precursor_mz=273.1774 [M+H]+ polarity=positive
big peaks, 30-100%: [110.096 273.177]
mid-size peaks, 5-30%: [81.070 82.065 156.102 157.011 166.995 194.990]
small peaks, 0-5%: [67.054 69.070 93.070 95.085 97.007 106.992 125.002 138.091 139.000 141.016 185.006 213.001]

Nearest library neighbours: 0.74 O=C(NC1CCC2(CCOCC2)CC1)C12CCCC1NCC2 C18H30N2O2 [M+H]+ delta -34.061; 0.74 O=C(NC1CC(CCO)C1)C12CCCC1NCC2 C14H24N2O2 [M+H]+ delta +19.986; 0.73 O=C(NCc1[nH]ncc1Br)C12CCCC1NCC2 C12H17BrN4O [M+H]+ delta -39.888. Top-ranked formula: C14H22F2N2O. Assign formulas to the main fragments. 138.091 C8H12NO+; 110.096 C7H12N+; 82.065 C5H8N+; 81.070 C6H9+. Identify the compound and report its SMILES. C1C(F)(F)CC1(C)CNC(=O)C12CCCC1NCC2. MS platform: Orbitrap ID-X. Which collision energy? NCE 20/30/45/60 merged.
